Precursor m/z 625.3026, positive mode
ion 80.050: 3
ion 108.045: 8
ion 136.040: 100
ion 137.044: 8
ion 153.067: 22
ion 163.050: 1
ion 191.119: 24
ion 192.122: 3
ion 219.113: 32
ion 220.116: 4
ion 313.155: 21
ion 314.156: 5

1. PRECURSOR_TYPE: [2M+H]+
2. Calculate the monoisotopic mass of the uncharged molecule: 312.1474
3. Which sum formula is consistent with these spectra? C18H20N2O3
4. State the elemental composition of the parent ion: C36H41N4O6+
5. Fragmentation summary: 219.113 C12H15N2O2+, 191.119 C11H15N2O+, 136.040 C7H6NO2+
6. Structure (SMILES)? Cn1ccc(C(=O)NC2CCCC2Oc2ccccc2)cc1=O
7. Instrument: Bruker timsTOF Pro 2
8. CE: 60 eV
9. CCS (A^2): 243.5
